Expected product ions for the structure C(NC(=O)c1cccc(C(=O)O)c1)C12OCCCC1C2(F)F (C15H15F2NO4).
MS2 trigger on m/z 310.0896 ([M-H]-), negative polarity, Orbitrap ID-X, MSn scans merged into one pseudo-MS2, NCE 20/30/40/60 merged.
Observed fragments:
dominant (over 30%): 41.9984 120.0454 169.0658 196.0766 198.0561
intermediate (5 to 30%): 90.0349 115.0554 141.0710 198.0924 260.0926 310.0897
minor (up to 5%): 65.0396 143.0503 144.0455 156.0456 170.0612 197.0482 199.0765 216.1029 266.0855
